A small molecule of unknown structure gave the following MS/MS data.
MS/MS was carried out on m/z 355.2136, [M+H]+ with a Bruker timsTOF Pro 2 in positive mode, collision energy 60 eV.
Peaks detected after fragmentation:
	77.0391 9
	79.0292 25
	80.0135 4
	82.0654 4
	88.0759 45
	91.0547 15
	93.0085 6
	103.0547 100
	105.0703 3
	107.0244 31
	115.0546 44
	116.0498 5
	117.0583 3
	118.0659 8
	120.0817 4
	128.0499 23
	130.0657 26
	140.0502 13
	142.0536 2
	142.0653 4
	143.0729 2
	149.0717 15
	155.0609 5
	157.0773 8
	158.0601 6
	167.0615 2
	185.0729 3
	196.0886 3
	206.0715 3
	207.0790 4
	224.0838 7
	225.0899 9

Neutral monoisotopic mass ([M+H]+): 355.2136 - 1.0073 = 354.2063 Da
Got 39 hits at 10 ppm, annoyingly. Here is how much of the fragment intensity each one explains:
C17H27FN4O3 -1.1 ppm, 82%
C20H26N4O2 +2.1 ppm, 99%
C18H31N2O3P -2.6 ppm, 82%
C13H23FN10O +6.5 ppm, 91%
On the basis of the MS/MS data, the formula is C20H26N4O2 (+2.1 ppm; 10 rings and double bonds).
Assign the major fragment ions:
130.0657 C9H8N+, loss of C11H19N3O2
128.0499 C9H6N+, loss of C11H21N3O2
115.0546 C9H7+, loss of C11H20N4O2
107.0244 C5H3N2O+, loss of C15H24N2O
103.0547 C8H7+, loss of C12H20N4O2
88.0759 C4H10NO+, loss of C16H17N3O
79.0292 C4H3N2+, loss of C16H24N2O2
Rough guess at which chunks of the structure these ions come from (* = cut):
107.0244 *Cc1nc(C#N)c(*)o1
103.0547 *CC(*)c1ccccc1
88.0759 *N1CCOCC1
Best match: 2-(2-methylpropyl)-5-{[2-(morpholin-4-yl)-2-phenylethyl]amino}-1,3-oxazole-4-carbonitrile (C20H26N4O2), SMILES CC(C)Cc1nc(C#N)c(NCC(c2ccccc2)N2CCOCC2)o1
